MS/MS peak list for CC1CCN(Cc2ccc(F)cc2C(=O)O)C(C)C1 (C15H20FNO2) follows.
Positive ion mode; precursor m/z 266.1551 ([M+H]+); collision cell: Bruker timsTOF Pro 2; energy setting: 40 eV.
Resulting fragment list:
'77.039','4';
'97.046','19' <C6H6F+>;
'109.045','2' <C7H6F+>;
'112.113','3' <C7H14N+>;
'114.128','3' <C7H16N+>;
'125.040','2' <C7H6FO+>;
'151.020','7' <C8H4FO2+>;
'153.035','100' <C8H6FO2+>;
'164.051','3' <C9H7FNO+>
CCS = 156.8
